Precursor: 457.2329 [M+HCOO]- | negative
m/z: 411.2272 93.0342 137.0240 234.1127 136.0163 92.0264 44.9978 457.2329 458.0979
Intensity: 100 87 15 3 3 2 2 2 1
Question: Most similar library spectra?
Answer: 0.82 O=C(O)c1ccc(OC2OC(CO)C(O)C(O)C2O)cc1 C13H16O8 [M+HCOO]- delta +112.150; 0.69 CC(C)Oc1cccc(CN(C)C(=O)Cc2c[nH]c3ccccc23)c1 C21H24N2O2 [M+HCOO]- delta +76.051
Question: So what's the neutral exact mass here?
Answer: 412.2362
Question: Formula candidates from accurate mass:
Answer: C16H33FN4O7 (+3.3 ppm), C24H32N2O4 (-3.7 ppm), C20H36N4OS2 (+4.0 ppm), C17H32ClF3N6 (+4.3 ppm), C24H38ClFS (-4.8 ppm); 34 CHNOPSFCl formulas within 5 ppm
Question: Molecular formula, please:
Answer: C24H32N2O4
Question: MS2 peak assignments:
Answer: 411.2272 C24H31N2O4-, 137.0240 C7H5O3-, 93.0342 C6H5O-
Question: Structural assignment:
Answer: O=C(NC1CCC(Oc2ccc(C(=O)O)cc2)CC1)NC12CC3CC(CC(C3)C1)C2
Question: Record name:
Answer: trans-AUCB
Question: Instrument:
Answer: Orbitrap ID-X
Question: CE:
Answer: merged NCE 15/20/60
